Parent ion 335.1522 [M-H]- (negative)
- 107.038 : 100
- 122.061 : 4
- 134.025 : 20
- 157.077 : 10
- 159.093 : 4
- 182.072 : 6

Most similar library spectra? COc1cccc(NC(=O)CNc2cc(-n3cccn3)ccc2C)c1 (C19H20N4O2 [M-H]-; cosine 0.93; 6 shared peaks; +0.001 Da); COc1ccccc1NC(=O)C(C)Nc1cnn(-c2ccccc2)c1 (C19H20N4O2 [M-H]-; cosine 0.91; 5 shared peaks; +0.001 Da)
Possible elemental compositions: C17H25N2O3P (-2.4 ppm), C19H20N4O2 (+2.5 ppm), C9H21FN10OS (-2.9 ppm), C16H26F2O3S (+7.2 ppm), C9H24N10S2 (-9.5 ppm); 43 CHNOPSFCl formulas within 10 ppm
Based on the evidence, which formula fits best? C19H20N4O2
Identify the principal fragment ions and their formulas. 182.072 C11H8N3-, 159.093 C10H11N2-, 157.077 C10H9N2-, 134.025 C7H4NO2-, 122.061 C7H8NO-
Which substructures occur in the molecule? amide, methoxy, aniline nitrogen, benzene ring, pyrazole
What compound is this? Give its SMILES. c1ccc(NC(=O)CNc2cc(-n3cccn3)ccc2C)c(OC)c1
Which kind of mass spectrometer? Bruker timsTOF Pro 2
Collision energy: 40 eV
Collision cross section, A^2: 187.8
